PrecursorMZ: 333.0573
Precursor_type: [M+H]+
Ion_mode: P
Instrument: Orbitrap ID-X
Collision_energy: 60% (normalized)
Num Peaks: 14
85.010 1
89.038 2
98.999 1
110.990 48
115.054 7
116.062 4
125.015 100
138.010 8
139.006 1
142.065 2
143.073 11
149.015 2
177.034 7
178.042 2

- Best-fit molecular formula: C15H13ClN4OS
- Structure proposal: O=C(NCc1cn(Cc2ccccc2Cl)nn1)c1cccs1
